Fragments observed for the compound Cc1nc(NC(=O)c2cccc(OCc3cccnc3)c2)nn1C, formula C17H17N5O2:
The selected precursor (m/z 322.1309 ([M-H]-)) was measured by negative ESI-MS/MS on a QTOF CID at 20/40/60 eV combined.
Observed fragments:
Peak: 92.0276 / 0.29
Peak: 118.0300 / 0.03 <C7H4NO->
Peak: 227.0842 / 0.05 <C13H11N2O2->
Peak: 229.0721 / 0.05 <C11H9N4O2->
Peak: 230.0807 / 0.60 <C11H10N4O2->
Peak: 322.1301 / 1.00 <C17H16N5O2->
Collision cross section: 191.6
